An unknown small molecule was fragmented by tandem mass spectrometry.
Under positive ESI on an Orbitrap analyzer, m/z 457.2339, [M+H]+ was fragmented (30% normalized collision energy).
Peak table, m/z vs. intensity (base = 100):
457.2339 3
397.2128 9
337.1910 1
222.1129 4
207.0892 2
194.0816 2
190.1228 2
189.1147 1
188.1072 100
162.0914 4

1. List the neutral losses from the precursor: C2H4O2 (acetic acid) to 397.2128
2. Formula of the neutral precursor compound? C25H32N2O6
3. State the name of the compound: Vindoline
4. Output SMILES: CCC12C=CCN3CCC4(c5ccc(OC)cc5N(C)C4C(O)(C(=O)OC)C1OC(C)=O)C32
